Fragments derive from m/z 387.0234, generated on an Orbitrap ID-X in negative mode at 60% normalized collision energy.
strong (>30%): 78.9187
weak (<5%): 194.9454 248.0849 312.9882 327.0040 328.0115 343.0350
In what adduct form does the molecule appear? [M-H]-. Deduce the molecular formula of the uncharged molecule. C19H17BrO4. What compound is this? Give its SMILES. COc1cccc(C(C)(C)c2oc3cc(Br)ccc3c2C(=O)O)c1.
